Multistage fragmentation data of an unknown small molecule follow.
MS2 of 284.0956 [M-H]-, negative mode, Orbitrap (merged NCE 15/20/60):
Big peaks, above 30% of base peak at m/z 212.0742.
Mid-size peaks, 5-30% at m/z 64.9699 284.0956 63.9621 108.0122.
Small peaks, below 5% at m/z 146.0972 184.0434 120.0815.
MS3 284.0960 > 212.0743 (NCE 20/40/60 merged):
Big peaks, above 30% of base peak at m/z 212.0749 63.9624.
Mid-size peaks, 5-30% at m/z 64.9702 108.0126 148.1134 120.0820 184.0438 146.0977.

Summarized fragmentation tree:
C13H18NO4S- -(C3H4O2)-> C10H14NO2S-
Formula	C13H19NO4S
Smiles	CCN(CCC(=O)O)S(=O)(=O)c1ccc(C)c(C)c1
